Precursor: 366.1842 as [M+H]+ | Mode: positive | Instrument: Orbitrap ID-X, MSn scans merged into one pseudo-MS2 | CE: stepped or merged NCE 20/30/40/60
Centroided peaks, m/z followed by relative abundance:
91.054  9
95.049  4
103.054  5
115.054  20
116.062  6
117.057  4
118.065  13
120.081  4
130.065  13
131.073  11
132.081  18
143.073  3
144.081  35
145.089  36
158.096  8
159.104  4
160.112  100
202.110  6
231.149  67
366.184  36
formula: C18H27N3O3S
precursor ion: C18H28N3O3S+
fragments: 231.149 C14H19N2O+; 160.112 C11H14N+; 145.089 C10H11N+; 144.081 C10H10N+; 115.054 C9H7+
groups: amide; sulfone; tertiary amine; aniline nitrogen; benzene ring
smiles: CN(C)c1ccc(C2(C(=O)NCCN3CCS(=O)(=O)CC3)CC2)cc1
